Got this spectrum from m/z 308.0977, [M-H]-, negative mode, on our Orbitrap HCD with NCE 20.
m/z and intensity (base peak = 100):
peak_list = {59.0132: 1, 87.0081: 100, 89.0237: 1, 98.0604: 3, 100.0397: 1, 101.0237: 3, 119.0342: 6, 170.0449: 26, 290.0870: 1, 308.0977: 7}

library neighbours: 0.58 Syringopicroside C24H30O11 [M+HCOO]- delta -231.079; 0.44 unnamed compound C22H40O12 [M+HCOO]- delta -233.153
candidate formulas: C15H17ClFN3O (+1.8 ppm), C12H18ClF2N3O2 (-1.9 ppm), C11H19NO9 (-3.3 ppm), C13H22ClFNO2P (-3.5 ppm), C15H19NO4S (+4.8 ppm); 19 CHNOPSFCl formulas within 5 ppm
formula: C11H19NO9
precursor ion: C11H18NO9-
rdbe: 3
np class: Carbohydrates > Aminosugars and aminoglycosides
groups: carboxylic acid, amide, alcohol
smiles: CC(=O)NC1C(O)CC(O)(C(=O)O)OC1C(O)C(O)CO
name: N-acetylneuraminic acid
reported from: Homo sapiens
